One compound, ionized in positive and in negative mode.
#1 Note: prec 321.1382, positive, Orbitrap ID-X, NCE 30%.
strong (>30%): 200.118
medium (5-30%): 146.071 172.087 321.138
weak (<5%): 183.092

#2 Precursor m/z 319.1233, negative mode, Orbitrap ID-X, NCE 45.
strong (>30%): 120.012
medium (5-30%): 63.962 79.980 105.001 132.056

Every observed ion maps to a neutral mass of 320.1309 from 321.1382 as [M+H]+; 320.1306 from 319.1233 as [M-H]-.
Formula: C15H20N4O2S
Annotated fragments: from the [M+H]+ precursor, 200.118 C12H14N3+, 172.087 C10H10N3+, 146.071 C8H8N3+
What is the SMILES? Cc1ccc(C#N)c(N2CCCC(NS(=O)(=O)C3CC3)C2)n1
